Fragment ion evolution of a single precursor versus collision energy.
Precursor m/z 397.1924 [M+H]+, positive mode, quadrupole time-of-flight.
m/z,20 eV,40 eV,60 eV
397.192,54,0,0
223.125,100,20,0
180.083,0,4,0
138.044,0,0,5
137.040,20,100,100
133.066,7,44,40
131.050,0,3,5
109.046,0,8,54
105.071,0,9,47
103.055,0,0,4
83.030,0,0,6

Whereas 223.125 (C12H16FN2O+) is the most intense fragment under gentle conditions, 137.040 (C8H6FO+) prevails under harsh ones.
1. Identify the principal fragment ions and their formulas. 223.125 C12H16FN2O+; 137.040 C8H6FO+; 109.046 C7H6F+
2. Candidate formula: C23H25FN2O3
3. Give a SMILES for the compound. Cc1ccc(C(=O)N2CCN(C(=O)CC3CCOc4ccccc43)CC2)cc1F
